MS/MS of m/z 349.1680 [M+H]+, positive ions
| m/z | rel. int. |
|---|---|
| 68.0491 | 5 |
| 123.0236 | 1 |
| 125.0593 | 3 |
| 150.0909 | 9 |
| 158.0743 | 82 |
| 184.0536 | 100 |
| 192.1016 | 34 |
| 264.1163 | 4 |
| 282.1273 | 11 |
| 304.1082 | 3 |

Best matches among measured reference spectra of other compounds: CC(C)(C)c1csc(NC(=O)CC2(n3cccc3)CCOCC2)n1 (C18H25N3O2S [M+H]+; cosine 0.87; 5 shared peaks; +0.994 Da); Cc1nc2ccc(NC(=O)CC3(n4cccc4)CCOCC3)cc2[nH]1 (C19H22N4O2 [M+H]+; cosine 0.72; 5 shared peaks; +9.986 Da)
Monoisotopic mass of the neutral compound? 348.1620
Composition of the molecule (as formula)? C17H24N4O2S
Major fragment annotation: 192.1016 C11H14NO2+, 184.0536 C7H10N3OS+, 158.0743 C6H12N3S+
Q: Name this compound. EiM08-38804
Predicted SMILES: CC(C)Cc1nnc(NC(=O)CC2(n3cccc3)CCOCC2)s1
Instrument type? Orbitrap ID-X
Energy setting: NCE 30%
